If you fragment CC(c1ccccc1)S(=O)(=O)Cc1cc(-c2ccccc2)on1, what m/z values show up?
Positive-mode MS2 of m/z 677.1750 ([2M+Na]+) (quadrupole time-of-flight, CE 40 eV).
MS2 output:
strong (>30%): 182.0581 350.0833
medium (5-30%): 246.0204
weak (<5%): 155.0474 286.1204
Collision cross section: 255.0
